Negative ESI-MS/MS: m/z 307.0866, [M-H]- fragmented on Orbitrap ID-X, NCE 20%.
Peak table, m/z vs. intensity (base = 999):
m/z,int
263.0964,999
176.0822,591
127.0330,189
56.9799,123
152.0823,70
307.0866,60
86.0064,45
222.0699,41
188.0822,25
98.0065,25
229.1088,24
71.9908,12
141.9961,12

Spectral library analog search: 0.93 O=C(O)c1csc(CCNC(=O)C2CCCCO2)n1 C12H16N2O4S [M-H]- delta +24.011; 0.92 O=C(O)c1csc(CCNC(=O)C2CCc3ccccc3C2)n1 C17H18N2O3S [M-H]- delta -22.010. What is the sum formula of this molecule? C13H16N4O3S. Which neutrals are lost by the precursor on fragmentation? CO2 (carbon dioxide) to 263.0964. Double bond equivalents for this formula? 8. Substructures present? carboxylic acid; amide; pyrazole; thiazole. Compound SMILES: N(CCc1nc(C(=O)O)cs1)C(=O)c1c(C)nn(C)c1C.
